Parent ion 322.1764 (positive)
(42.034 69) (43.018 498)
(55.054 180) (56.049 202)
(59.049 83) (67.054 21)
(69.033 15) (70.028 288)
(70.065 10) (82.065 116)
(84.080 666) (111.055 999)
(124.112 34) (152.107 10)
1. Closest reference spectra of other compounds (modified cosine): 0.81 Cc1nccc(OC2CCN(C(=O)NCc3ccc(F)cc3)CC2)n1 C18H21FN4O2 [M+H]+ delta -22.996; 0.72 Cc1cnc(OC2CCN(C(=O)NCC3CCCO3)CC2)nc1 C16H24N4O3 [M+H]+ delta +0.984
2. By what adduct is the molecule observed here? [M+H]+
3. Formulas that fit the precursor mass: C16H23N3O4 (+0.8 ppm), C9H23N9O2S (-1.3 ppm), C11H24ClN7O2 (+3.5 ppm), C10H24N7O3P (+4.0 ppm); 13 CHNOPSFCl formulas within 5 ppm
4. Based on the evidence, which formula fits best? C16H23N3O4
5. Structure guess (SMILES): CC(=O)OC(C)(C)C(=O)N1CCC(Oc2ccnc(C)n2)CC1
6. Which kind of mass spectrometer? Orbitrap ID-X
7. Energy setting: NCE 60
